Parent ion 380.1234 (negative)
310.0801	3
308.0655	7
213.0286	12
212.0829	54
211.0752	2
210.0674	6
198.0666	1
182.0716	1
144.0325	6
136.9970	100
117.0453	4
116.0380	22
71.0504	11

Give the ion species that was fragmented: [M-H]-
Which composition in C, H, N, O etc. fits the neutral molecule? C18H18F3N3O3
Inferred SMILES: CC1(C)C(NC(=O)c2ccc(-c3noc(C(F)(F)F)n3)cc2)C2CCOC21
MS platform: Bruker timsTOF Pro 2
Energy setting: 40 eV
Collision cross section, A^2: 192.3
